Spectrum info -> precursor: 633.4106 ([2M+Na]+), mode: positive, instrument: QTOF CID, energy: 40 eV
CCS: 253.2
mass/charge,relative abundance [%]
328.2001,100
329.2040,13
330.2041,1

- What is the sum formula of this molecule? C17H27N3O2
- Double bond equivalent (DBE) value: 6
